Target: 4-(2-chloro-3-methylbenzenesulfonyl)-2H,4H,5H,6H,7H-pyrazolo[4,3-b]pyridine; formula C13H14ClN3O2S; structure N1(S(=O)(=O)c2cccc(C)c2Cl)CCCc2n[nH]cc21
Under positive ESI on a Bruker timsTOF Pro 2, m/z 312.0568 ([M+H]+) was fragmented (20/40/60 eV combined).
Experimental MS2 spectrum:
95.059 (11)[C5H7N2+] 96.068 (4)[C5H8N2+] 105.045 (3)[C6H5N2+] 122.072 (33)[C6H8N3+] 123.079 (44) 125.016 (7)[C7H6Cl+] 172.983 (4)[C7H6ClOS+] 312.057 (100)[C13H15ClN3O2S+]
Collision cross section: 168.8
